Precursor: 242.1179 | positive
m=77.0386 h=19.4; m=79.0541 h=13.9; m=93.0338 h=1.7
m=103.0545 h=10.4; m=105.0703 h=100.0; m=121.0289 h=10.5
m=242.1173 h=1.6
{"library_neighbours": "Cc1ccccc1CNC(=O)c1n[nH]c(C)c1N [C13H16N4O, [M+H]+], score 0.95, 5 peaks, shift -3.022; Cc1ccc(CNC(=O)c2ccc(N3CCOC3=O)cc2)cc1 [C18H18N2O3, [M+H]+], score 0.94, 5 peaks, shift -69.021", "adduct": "[M+H]+", "neutral_mass": "241.1103", "formula": "C15H15NO2", "diagnostic_ions": "77.0386 = phenyl", "rdbe": "9", "smiles": "Cc1ccc(CNC(=O)c2cccc(O)c2)cc1", "instrument": "Bruker timsTOF Pro 2", "collision_energy": "20/40/60 eV combined", "ccs": "159.3"}
